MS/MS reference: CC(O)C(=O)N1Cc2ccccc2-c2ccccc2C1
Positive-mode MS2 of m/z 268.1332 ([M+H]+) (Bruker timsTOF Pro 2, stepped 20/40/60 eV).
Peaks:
# Strong [30-100%]
167.0859 [C13H11+] / 178.0781 [C14H10+] / 179.0856 [C14H11+] / 268.1336 [C17H18NO2+]
# Medium [5-30%]
152.0624 [C12H8+] / 165.0703 [C13H9+] / 177.0701 [C14H9+] / 193.1006 / 194.0971 [C14H12N+] / 196.1123 [C14H14N+] / 222.1280 [C16H16N+]
# Weak [0-5%]
176.0629 [C14H8+]
